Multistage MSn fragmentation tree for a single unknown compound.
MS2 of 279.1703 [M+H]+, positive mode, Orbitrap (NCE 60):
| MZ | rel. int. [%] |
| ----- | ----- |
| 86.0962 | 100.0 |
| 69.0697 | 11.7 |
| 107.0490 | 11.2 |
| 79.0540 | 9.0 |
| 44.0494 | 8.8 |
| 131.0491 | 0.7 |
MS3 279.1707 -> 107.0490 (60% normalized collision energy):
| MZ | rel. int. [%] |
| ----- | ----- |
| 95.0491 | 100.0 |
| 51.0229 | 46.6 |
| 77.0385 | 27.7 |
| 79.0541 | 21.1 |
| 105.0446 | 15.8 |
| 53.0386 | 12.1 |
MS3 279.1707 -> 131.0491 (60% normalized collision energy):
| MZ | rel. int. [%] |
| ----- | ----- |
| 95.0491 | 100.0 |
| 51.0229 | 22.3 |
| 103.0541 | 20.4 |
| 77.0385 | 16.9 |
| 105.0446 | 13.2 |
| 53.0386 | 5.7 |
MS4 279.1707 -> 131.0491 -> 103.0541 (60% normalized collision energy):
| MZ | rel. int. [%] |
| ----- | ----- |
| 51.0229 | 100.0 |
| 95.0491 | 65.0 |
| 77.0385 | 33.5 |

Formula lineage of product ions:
C15H23N2O3+ -(C6H16N2O2)-> C9H7O+ -(CO)-> C8H7+
Formula: C15H22N2O3
Smiles: CCC(N)(CC)C(=O)NC(CC(=O)O)c1ccccc1
